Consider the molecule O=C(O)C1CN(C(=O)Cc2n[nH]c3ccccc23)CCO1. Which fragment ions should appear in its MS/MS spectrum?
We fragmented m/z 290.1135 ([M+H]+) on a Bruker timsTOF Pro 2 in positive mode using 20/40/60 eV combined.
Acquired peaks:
large at m/z 131.061 [C8H7N2+],290.114 [C14H16N3O4+].
medium at m/z 77.039 [C6H5+],86.061 [C4H8NO+],104.050,159.056 [C9H7N2O+],177.067,244.109 [C13H14N3O2+].
CCS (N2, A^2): 164.4
